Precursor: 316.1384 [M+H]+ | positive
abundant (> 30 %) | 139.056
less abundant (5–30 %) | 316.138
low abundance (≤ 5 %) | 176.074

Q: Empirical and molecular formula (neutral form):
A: C15H22FNO3S
Q: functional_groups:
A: sulfone; methoxy; tertiary amine; benzene ring; aryl fluoride
Q: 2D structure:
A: CS(=O)(=O)C1CCCC1N(C)Cc1ccc(OC)c(F)c1
Q: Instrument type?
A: Bruker timsTOF Pro 2
Q: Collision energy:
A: 20 eV
Q: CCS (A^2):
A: 168.6
